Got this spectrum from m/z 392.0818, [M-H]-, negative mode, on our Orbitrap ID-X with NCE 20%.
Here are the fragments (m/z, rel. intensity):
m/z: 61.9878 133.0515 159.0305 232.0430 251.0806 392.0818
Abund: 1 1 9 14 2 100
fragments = 232.0430 C12H10NO2S-; 159.0305 C7H3N4O-
formula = C19H15N5O3S
smiles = O=C(Nc1nc2ccncc2[nH]1)c1ccc(NS(=O)(=O)c2ccccc2)cc1
